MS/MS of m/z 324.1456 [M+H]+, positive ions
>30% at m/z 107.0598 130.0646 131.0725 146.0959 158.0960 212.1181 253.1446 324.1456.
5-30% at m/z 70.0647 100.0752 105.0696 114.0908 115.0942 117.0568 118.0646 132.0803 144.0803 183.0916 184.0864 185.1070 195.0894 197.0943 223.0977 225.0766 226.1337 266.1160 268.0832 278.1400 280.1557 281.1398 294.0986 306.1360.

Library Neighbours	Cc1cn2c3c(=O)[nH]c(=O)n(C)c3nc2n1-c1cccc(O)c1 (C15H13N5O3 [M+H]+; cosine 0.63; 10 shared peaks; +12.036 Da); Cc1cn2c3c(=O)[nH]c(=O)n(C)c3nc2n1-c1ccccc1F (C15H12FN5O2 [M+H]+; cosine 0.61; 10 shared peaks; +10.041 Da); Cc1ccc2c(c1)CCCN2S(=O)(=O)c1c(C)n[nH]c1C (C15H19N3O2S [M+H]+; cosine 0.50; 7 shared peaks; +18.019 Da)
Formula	C17H17N5O2
Precursor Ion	C17H18N5O2+
Fragments	294.0986 C15H12N5O2+, 278.1400 C16H16N5+, 105.0696 C8H9+
Rdbe	12
Smiles	CCc1ccccc1-n1c(C)cn2c3c(=O)[nH]c(=O)n(C)c3nc12
Instrument	Orbitrap ID-X
Collision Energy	NCE 60
